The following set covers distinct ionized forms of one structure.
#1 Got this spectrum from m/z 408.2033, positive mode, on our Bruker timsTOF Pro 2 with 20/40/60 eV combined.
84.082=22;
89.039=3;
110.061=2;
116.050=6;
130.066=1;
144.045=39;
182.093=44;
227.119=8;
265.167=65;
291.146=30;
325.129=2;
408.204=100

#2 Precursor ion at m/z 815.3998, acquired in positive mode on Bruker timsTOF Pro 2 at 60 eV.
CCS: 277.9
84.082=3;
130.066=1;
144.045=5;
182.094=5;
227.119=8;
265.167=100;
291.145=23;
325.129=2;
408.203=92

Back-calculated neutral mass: 407.1960 from 408.2033 as [M+H]+, 407.1963 from 815.3998 as [2M+H]+.
{"formula": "C22H25N5O3", "fragments": "from the [M+H]+ precursor, 291.146 C14H19N4O3+, 265.167 C13H21N4O2+, 182.093 C8H12N3O2+, 144.045 C9H6NO+, 84.082 C5H10N+", "smiles": "O=C(c1cc2ccccc2[nH]1)N1CCCC(n2ncc(N3CCC(O)C3)cc2=O)C1"}
